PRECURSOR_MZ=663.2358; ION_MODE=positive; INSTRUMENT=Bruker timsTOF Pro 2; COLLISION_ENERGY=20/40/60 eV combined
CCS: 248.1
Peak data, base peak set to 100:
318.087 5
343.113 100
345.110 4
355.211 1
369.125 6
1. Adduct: [2M+Na]+
2. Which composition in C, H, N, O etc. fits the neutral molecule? C13H24N2O3S2
